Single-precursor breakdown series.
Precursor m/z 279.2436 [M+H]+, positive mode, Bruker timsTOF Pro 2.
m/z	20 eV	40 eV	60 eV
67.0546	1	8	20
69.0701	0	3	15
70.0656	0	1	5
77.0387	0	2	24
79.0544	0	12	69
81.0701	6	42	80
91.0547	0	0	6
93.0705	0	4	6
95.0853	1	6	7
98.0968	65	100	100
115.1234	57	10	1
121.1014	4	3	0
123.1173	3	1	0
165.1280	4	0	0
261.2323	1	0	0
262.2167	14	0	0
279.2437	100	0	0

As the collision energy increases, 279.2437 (C17H31N2O+) gives way to 98.0968 (C6H12N+) as the dominant ion.
Formula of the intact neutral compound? C17H30N2O
Can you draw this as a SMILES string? C1CN(C(=O)CC(C2CCC2)C2CCC2)CC(N)C1C
